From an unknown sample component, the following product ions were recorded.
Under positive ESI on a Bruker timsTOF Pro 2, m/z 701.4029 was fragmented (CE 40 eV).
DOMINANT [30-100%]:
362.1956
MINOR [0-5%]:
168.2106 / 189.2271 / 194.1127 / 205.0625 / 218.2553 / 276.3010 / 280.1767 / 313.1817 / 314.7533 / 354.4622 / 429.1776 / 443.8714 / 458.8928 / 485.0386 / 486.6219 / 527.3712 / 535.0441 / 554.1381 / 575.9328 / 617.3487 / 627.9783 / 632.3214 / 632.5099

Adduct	[2M+Na]+
Precursor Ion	C38H50N10NaO2+
Formula	C19H25N5O
Groups	urea, benzene ring, pyrimidine
Smiles	Cc1cc(CNC(=O)N(C)C2CCc3ccccc32)nc(N(C)C)n1
Name	3-(2,3-dihydro-1H-inden-1-yl)-1-{[2-(dimethylamino)-6-methylpyrimidin-4-yl]methyl}-3-methylurea
